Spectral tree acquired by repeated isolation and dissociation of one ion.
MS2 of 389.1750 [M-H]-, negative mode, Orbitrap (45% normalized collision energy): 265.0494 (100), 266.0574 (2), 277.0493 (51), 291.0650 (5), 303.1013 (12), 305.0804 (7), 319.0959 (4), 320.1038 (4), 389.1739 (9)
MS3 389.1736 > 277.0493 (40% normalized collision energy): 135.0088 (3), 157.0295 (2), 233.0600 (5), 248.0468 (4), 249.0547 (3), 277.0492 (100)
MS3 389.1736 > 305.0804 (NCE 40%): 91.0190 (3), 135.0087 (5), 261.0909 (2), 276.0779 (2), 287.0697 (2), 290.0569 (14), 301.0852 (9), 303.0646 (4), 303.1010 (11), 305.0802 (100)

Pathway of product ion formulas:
C25H25O4- -(C6H12)-> C19H13O4-
What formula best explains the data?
C25H26O4
2D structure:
c1c(O)ccc2c(=O)c(-c3ccc(O)c(CC=C(C)CCC=C(C)C)c3)coc12
Annotated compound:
Corylifol A
